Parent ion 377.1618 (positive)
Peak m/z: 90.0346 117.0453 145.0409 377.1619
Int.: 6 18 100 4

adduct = [M+H]+
neutral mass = 376.1535
formula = C21H20N4O3
groups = amide, lactam, benzene ring, morpholine, pyrazole
smiles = O=C1COCC(CC2CN(C(=O)c3ccc4[nH]ncc4c3)c3ccccc32)N1
instrument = Bruker timsTOF Pro 2
collision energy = 20/40/60 eV combined
ccs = 186.4
